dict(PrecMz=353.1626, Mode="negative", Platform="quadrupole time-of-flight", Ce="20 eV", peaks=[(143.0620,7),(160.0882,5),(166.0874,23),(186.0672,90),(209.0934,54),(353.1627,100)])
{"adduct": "[M-H]-", "formula": "C19H22N4O3", "smiles": "CCOC(=O)c1c(C)[nH]c(C(=O)NCCc2nc3ccccc3[nH]2)c1C"}
